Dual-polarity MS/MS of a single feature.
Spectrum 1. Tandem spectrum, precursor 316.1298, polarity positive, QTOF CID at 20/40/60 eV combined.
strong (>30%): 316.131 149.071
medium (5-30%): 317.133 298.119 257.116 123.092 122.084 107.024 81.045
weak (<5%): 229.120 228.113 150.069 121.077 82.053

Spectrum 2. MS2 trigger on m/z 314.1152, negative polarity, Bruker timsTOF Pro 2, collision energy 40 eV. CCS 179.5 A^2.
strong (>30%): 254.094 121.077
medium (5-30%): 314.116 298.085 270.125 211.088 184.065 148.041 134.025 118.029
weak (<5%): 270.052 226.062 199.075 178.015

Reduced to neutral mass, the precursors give 315.1225 from 316.1298 as [M+H]+, 315.1225 from 314.1152 as [M-H]-.
formula: C16H17N3O4
fragments: from the [M+H]+ precursor, 149.071 C8H9N2O+, 123.092 C7H11N2+, 122.084 C7H10N2+, 107.024 C5H3N2O+, 81.045 C4H5N2+
smiles: COc1cc(NC(=O)c2cnc3n2CCCC3)ccc1C(=O)O
